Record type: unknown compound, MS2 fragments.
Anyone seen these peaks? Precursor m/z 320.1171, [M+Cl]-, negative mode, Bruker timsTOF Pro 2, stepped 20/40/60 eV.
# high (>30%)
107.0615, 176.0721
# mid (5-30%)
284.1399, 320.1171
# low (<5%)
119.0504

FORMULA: C16H19N3O2
NAME: 1-(2-hydroxy-3-phenylpropyl)-3-(3-methylpyridin-4-yl)urea
SMILES: Cc1cnccc1NC(=O)NCC(O)Cc1ccccc1
